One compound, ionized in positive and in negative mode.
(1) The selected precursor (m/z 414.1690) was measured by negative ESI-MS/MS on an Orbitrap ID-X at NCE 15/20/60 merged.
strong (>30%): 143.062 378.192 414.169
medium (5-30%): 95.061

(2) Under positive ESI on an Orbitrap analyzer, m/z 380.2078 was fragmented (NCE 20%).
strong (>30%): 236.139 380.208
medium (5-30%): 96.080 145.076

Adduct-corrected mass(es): 379.1996 from 414.1690 as [M+Cl]-; 379.2005 from 380.2078 as [M+H]+.
1. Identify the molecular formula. C21H25N5O2
2. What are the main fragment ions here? from the [M+H]+ precursor, 236.139 C12H18N3O2+; 145.076 C9H9N2+; 96.080 C6H10N+
3. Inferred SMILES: Cc1cc(CC(=O)NC2CC(Cn3ccnc3-c3ccccc3)CC2O)n[nH]1
